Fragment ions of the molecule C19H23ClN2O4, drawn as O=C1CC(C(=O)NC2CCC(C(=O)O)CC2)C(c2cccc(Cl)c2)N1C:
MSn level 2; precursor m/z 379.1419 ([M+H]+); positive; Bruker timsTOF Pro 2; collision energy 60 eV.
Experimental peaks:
{"data": [[77.0386, 20], [81.0705, 47], [115.0555, 120], [116.0625, 201], [125.0157, 42], [151.0314, 146], [154.0430, 999]]}
CCS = 202.0
